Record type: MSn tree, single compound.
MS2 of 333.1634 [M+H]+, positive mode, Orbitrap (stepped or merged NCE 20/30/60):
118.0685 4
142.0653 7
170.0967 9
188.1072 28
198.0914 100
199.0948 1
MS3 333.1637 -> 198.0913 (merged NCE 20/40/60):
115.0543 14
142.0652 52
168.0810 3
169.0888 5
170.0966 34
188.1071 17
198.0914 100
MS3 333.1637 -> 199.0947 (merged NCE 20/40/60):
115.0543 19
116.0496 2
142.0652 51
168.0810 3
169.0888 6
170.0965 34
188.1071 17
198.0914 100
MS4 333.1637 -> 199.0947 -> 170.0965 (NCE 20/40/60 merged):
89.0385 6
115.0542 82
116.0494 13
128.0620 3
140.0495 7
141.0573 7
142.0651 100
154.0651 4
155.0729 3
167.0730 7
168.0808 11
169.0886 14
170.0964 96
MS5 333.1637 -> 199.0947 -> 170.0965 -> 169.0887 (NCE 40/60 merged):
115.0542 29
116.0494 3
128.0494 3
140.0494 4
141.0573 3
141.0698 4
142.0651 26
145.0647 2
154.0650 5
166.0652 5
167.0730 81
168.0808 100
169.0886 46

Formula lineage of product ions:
C18H25N2O2S+ -(C5H13NOS)-> C13H12NO+
{"formula": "C18H24N2O2S", "smiles": "C(CO)(CCSC)NC(=O)c1ccc2[nH]c3c(c2c1)CCCC3", "name": "EiM08-40300"}
